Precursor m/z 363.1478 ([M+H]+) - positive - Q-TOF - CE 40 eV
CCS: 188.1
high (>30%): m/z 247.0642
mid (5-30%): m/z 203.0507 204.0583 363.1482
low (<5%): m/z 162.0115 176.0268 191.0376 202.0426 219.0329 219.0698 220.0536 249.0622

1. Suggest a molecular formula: C19H23ClN2O3
2. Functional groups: amide; alcohol; methoxy; benzene ring; pyridine; aryl chloride
3. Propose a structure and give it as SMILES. N(C(=O)c1cc(C2CC2)nc2ccc(Cl)cc12)C(C)(CCO)COC
